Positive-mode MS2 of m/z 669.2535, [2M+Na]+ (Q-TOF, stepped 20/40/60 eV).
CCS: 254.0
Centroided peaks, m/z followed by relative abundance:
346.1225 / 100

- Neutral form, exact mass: 323.1333
- Molecular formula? C17H19F2NO3
- Major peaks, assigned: 346.1225 C17H19F2NNaO3+
